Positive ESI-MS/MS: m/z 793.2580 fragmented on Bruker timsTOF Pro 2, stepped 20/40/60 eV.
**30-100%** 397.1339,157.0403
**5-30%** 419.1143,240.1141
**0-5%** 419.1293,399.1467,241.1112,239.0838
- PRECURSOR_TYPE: [2M+H]+
- What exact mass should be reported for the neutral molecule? 396.1256
- What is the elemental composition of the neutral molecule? C20H20N4O3S
- Peak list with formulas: 240.1141 C14H14N3O+, 157.0403 C9H5N2O+
- Which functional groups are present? amide, sulfonamide, benzene ring, piperidine
- Top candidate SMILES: c12cc(C(=O)N3CCC(NS(=O)(=O)c4ccccc4)CC3)ccc1nccn2
